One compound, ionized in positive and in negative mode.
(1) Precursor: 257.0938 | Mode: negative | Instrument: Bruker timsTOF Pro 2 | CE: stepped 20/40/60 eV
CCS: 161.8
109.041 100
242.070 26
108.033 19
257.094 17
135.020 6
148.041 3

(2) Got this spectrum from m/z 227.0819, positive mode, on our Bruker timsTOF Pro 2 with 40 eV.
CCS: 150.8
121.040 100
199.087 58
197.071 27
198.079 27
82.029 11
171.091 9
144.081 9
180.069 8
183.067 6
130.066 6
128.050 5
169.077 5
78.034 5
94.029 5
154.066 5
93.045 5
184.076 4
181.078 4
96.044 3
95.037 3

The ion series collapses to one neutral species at 258.1011 from 257.0938 as [M-H]-; 258.1008 from 227.0819 as [M+H-CH3OH]+.
Formula: C14H14N2O3
Fragments: from the [M+H-CH3OH]+ precursor, 199.087 C12H11N2O+; 198.079 C12H10N2O+; 197.071 C12H9N2O+; 180.069 C12H8N2+; 121.040 C6H5N2O+
Smiles: COC(C(=O)Nc1cnccc1O)c1ccccc1
